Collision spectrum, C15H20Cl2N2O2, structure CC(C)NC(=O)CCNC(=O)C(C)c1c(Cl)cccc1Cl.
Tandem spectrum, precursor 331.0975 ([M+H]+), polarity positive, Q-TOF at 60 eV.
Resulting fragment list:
**big peaks (>30%)** 101.0390 102.0468 137.0159 172.9925
**mid-size peaks (5-30%)** 75.0232
**small peaks (<5%)** 72.0446 74.0155 129.0452
CCS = 177.8
